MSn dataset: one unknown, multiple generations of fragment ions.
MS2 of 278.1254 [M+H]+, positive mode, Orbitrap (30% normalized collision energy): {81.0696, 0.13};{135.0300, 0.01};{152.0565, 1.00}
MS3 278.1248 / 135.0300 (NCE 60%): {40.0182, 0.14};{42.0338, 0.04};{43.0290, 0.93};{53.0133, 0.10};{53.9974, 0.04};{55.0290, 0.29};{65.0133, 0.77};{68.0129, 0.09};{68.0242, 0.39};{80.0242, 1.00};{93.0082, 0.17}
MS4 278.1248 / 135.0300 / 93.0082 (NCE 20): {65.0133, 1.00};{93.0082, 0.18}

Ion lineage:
C12H16N5O3+, minus C7H13NO2 gives C5H3N4O+, minus CH2N2 gives C4HN2O+
{"formula": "C12H15N5O3", "class": "Nucleoside and nucleotide analogues", "smiles": "C=C1C(CO)C(O)CC1n1cnc2c(=O)nc(N)[nH]c21", "name": "Entecavir"}
